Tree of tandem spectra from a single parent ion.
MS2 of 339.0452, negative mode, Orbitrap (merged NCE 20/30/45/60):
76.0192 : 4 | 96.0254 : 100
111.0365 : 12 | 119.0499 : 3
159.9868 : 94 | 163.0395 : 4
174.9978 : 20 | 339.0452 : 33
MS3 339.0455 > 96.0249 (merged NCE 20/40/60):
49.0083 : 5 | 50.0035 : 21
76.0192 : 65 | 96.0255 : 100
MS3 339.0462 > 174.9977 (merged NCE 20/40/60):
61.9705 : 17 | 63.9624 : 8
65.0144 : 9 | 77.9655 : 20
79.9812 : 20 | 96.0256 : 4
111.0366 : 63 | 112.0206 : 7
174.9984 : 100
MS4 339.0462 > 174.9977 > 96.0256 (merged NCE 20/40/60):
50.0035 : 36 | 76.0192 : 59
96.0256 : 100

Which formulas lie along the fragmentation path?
C14H12FN2O5S- -(C9H9NO5S)-> C5H3FN-
1. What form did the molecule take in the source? [M-H]-
2. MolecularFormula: C14H13FN2O5S
3. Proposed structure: O=C(O)C(Cc1ccc(O)cc1)NS(=O)(=O)c1cncc(F)c1
